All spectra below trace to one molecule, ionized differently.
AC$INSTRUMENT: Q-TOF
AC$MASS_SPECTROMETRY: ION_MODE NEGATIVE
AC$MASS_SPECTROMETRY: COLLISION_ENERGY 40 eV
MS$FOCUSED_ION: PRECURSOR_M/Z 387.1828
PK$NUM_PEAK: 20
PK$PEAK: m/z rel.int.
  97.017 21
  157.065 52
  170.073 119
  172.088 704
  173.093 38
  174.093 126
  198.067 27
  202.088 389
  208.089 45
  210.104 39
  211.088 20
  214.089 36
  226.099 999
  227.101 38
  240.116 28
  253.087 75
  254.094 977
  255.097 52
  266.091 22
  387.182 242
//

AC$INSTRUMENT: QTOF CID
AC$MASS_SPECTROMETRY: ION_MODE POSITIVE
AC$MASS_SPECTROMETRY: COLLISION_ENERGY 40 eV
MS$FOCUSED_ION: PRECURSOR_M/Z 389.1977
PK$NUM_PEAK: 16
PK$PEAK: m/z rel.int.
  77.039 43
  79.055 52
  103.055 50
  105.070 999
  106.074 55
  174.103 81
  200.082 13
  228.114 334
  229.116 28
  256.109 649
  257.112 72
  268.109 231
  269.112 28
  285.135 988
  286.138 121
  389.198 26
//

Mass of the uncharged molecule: 388.1901 from 387.1828 as [M-H]-, 388.1904 from 389.1977 as [M+H]+.
Question: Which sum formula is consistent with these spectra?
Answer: C23H24N4O2
Question: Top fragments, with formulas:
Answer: from the [M+H]+ precursor, 285.135 C15H17N4O2+; 268.109 C15H14N3O2+; 256.109 C14H14N3O2+; 228.114 C13H14N3O+; 105.070 C8H9+
Question: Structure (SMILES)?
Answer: CC(c1ccccc1)N1CC(C(=O)Nc2cccc(-c3nccn3C)c2)CC1=O
